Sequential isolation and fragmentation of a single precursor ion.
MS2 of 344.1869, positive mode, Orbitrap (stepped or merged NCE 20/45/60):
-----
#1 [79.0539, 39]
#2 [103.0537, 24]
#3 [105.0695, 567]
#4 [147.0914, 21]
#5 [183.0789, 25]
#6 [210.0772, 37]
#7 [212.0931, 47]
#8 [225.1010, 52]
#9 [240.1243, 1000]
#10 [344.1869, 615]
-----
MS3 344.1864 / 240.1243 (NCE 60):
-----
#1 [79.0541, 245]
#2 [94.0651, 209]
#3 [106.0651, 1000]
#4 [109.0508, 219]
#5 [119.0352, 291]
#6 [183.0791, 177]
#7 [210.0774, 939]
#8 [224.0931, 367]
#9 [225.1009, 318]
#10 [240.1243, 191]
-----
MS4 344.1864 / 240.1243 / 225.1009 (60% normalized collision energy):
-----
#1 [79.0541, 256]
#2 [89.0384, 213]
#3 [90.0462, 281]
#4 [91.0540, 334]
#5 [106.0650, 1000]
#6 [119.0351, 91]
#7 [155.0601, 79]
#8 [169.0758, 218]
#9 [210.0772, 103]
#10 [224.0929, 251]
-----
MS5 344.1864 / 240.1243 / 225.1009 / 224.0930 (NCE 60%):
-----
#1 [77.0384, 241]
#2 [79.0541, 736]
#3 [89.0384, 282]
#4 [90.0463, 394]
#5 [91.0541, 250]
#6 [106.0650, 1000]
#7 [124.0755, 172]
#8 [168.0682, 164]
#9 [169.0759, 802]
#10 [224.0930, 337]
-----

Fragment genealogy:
C21H22N5+, minus C8H8 gives C13H14N5+, minus CH3 gives C12H11N5+, minus H gives C12H10N5+
Adduct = [M+H]+
Formula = C21H21N5
Smiles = CCc1ccc(Nc2ncnc3c2cnn3Cc2ccc(C)cc2)cc1
